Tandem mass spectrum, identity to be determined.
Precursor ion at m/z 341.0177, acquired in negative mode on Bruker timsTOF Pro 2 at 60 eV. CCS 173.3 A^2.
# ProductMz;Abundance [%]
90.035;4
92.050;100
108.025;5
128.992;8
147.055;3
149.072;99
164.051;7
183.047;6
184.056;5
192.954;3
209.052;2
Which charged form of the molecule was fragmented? [M-H]-. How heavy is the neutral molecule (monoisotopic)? 342.0241. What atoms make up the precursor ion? C14H11ClFN2O3S-. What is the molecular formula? C14H12ClFN2O3S. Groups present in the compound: amide; aniline nitrogen; sulfonamide; benzene ring; aryl fluoride; aryl chloride. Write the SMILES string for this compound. CNC(=O)c1cccc(NS(=O)(=O)c2ccc(F)c(Cl)c2)c1. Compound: 3-(3-chloro-4-fluorobenzenesulfonamido)-N-methylbenzamide.
